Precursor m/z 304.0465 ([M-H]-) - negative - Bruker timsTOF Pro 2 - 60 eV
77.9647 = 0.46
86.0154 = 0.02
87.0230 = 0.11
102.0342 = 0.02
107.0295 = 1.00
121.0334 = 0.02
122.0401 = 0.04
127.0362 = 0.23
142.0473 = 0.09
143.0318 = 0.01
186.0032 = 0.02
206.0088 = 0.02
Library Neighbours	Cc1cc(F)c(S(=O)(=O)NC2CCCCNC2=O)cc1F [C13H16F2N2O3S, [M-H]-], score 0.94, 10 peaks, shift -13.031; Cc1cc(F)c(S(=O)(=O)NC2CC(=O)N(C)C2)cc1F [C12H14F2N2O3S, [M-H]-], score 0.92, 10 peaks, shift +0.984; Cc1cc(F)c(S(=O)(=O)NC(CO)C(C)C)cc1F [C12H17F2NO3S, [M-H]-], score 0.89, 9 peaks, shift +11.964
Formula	C12H13F2NO4S
Groups	carboxylic acid, sulfonamide, benzene ring, aryl fluoride
Name	3-(2,5-difluoro-4-methylbenzenesulfonamido)cyclobutane-1-carboxylic acid
Smiles	Cc1cc(F)c(S(=O)(=O)NC2CC(C(=O)O)C2)cc1F
